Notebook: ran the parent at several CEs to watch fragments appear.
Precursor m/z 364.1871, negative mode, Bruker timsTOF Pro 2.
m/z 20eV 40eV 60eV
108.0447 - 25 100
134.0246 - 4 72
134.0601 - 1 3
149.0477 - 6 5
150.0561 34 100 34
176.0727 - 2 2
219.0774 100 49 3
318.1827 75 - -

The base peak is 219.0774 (C11H11N2O3-) when the collision energy is low and 108.0447 (C6H6NO-) when it is high.
1. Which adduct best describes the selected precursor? [M+HCOO]-
2. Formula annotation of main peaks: 318.1827 C17H24N3O3-; 219.0774 C11H11N2O3-; 150.0561 C8H8NO2-; 134.0246 C7H4NO2-; 108.0447 C6H6NO-
3. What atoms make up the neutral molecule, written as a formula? C17H25N3O3
4. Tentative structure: CC(=O)Nc1cccc(OCCNC(=O)N2CCCCC2C)c1
